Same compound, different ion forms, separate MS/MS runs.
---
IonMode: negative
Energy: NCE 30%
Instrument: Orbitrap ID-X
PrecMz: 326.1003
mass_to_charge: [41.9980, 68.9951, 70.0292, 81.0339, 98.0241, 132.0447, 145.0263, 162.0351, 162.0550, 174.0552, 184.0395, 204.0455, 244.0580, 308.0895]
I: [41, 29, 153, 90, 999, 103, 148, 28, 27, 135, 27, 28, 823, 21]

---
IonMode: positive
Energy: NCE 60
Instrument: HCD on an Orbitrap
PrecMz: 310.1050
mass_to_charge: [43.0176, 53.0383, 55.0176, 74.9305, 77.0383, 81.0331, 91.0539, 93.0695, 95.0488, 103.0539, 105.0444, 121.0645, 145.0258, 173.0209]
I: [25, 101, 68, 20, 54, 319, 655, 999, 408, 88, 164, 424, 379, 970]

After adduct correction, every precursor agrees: 327.1076 from 326.1003 as [M-H]-, 327.1083 from 310.1050 as [M+H-H2O]+.
Q: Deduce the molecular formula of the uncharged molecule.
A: C16H16F3NO3
Q: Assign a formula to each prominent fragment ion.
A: from the [M-H]- precursor, 174.0552 C10H8NO2-; 145.0263 C7H4F3-; 132.0447 C8H6NO-; 98.0241 C4H4NO2-; 70.0292 C3H4NO-
Q: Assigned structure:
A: CC(O)(CNC(=O)c1ccccc1C(F)(F)F)Cc1ccco1
